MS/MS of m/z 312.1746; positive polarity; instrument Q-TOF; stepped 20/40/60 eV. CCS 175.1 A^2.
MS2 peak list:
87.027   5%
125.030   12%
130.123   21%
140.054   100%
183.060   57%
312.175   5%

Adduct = [M+H]+
Formula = C15H25N3O2S
Smiles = CCc1cnc(C(C)NC(=O)N2CCOC(C)(CC)C2)s1
Name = 2-ethyl-N-[1-(5-ethyl-1,3-thiazol-2-yl)ethyl]-2-methylmorpholine-4-carboxamide
